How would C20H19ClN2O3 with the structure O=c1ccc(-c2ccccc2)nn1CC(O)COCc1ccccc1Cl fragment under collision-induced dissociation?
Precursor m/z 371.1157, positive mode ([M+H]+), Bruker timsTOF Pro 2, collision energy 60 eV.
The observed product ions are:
>30%	125.0158 [C7H6Cl+]
5-30%	89.0388 [C7H5+] 98.9999 173.0716 [C10H9N2O+]
<5%	130.0657 185.0713 [C11H9N2O+] 157.0767 [C10H9N2+] 128.0552
